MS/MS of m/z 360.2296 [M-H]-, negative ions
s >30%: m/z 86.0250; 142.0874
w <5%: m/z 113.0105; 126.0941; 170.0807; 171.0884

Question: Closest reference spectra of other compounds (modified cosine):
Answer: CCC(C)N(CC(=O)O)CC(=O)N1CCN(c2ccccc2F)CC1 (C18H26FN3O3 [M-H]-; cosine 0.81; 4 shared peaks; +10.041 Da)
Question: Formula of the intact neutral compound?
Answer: C20H31N3O3
Question: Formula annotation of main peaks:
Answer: 142.0874 C7H12NO2-; 126.0941 C7H12NO-; 86.0250 C3H4NO2-
Question: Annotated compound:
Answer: 2-[(butan-2-yl)(2-{4-[(2-methylphenyl)methyl]piperazin-1-yl}-2-oxoethyl)amino]acetic acid
Question: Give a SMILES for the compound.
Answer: C(C)(CC)N(CC(=O)O)CC(=O)N1CCN(Cc2ccccc2C)CC1
Question: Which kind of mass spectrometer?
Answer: Bruker timsTOF Pro 2
Question: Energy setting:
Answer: 40 eV
Question: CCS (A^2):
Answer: 198.8
